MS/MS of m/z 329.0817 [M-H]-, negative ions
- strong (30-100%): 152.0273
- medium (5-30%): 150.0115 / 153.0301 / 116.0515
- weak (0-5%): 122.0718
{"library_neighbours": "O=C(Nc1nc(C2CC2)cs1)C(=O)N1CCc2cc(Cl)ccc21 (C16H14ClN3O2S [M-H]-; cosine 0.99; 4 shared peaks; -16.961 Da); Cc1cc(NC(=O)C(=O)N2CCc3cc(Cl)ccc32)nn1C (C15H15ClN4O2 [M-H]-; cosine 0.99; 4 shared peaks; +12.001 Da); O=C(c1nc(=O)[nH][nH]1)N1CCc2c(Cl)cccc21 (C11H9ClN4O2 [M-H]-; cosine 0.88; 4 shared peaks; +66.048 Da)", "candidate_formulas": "C16H15ClN4O2 (+1.9 ppm), C14H16F6S (+3.9 ppm), C19H19FS2 (-6.8 ppm); 81 CHNOPSFCl formulas within 10 ppm", "formula": "C16H15ClN4O2", "groups": "amide, benzene ring, pyrimidine, aryl chloride", "smiles": "CCc1ncc(NC(=O)C(=O)N2CCc3cc(Cl)ccc32)cn1", "name": "2-(5-chloro-2,3-dihydro-1H-indol-1-yl)-N-(2-ethylpyrimidin-5-yl)-2-oxoacetamide", "instrument": "Bruker timsTOF Pro 2", "collision_energy": "40 eV", "ccs": "182.4"}
